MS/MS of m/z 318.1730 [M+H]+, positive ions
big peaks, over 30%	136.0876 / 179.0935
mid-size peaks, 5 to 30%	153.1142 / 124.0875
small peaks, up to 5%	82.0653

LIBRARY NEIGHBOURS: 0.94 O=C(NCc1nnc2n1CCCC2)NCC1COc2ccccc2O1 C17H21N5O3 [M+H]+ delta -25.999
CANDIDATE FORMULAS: C16H20FN5O (+1.7 ppm), C12H25F2NO6 (+2.3 ppm), C17H29Cl2N (-6.2 ppm), C11H26F2N3O3P (-7.1 ppm); 24 CHNOPSFCl formulas within 10 ppm
FORMULA: C16H20FN5O
PRECURSOR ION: C16H21FN5O+
SMILES: O=C(NCCc1cccc(F)c1)NCc1nnc2n1CCCC2
INSTRUMENT: Bruker timsTOF Pro 2
COLLISION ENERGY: 40 eV
CCS: 168.0
